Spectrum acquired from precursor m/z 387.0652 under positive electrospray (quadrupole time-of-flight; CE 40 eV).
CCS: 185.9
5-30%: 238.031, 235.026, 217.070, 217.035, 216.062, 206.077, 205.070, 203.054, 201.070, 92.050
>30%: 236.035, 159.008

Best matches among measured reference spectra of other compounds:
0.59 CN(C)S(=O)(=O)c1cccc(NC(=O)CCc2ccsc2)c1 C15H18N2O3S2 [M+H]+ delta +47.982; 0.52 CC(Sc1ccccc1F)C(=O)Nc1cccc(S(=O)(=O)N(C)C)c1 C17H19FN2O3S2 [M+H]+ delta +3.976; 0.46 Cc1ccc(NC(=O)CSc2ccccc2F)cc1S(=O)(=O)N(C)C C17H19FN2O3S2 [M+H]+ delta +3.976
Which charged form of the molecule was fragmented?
[M+H]+
Formula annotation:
C16H16F2N2O3S2
Determine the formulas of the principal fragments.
92.050 C6H6N+
Identify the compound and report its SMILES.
CN(C)S(=O)(=O)c1cccc(NC(=O)CSc2ccc(F)cc2F)c1
